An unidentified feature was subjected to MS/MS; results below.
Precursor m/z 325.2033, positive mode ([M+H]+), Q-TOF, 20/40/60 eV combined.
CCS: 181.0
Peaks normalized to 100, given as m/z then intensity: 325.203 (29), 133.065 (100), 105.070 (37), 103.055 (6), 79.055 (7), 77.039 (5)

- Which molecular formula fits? C19H24N4O
- Structure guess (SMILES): Cc1ccc(C(=O)N2CCC(c3n[nH]c(C4CC4)n3)CC2)c(C)c1
